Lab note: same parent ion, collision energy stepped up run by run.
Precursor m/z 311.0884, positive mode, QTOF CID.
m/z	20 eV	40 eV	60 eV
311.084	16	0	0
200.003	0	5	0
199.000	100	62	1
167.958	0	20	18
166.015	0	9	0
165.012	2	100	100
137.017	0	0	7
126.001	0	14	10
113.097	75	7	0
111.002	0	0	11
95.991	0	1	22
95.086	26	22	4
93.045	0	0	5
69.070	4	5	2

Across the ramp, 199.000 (C7H7N2OS2+) is the base peak at the low end and 165.012 (C7H5N2OS+) at the high end.
How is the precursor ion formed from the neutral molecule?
[M+H]+
Fragment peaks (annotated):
199.000 C7H7N2OS2+, 167.958 C6H2NOS2+, 165.012 C7H5N2OS+, 113.097 C7H13O+, 95.086 C7H11+
Which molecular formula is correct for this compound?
C14H18N2O2S2
Structure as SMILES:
CC(Sc1nc2ccsc2c(=O)n1C)C1CCOCC1
